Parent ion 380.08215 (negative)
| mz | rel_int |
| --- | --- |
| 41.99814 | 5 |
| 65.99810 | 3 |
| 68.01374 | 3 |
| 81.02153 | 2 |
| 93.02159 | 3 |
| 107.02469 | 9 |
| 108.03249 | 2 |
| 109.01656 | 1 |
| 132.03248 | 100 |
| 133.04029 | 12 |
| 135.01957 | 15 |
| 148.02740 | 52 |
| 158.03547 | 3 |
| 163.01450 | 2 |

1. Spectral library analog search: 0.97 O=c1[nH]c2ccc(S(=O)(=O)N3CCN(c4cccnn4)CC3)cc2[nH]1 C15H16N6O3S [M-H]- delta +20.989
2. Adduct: [M-H]-
3. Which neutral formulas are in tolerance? C18H15N5O3S (-0.4 ppm), C14H18ClF2N3O5 (-2.3 ppm), C18H13ClFN7 (-2.8 ppm); 70 CHNOPSFCl formulas within 5 ppm
4. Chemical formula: C18H15N5O3S
5. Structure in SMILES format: O=c1[nH]c2ccc(S(=O)(=O)N3Cc4cnn(-c5ccccc5)c4C3)cc2[nH]1
6. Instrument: Orbitrap ID-X
7. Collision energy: NCE 60%
